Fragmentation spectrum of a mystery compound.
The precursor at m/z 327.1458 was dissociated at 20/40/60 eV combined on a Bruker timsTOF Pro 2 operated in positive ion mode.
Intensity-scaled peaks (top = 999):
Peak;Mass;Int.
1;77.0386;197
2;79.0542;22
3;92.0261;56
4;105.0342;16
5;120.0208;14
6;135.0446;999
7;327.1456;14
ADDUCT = [M+H]+
NEUTRAL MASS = 326.1379
PRECURSOR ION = C17H19N4O3+
DIAGNOSTIC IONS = 135.0446 = methylenedioxybenzyl or methoxybenzoyl, 77.0386 = phenyl
FORMULA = C17H18N4O3
RDBE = 11
SMILES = COc1ccccc1C(=O)N1CCN(C(=O)c2cnccn2)CC1
